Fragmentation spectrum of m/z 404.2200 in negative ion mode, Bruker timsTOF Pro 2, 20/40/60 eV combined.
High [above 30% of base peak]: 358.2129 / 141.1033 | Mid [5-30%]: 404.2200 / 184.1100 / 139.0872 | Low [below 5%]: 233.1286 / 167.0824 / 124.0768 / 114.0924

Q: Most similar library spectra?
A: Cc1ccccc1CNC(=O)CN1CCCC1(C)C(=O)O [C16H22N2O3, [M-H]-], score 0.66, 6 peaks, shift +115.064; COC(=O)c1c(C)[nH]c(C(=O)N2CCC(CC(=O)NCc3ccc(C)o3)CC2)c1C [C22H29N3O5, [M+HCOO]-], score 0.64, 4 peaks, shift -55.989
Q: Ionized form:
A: [M+HCOO]-
Q: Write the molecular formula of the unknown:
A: C20H29N3O3
Q: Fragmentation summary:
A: 358.2129 C20H28N3O3-; 184.1100 C8H14N3O2-; 141.1033 C7H13N2O-; 139.0872 C7H11N2O-
Q: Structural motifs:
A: amide; methoxy; urea; benzene ring
Q: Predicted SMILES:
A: CNC(=O)C1CCCC1NC(=O)NCC1CCCc2cc(OC)ccc21
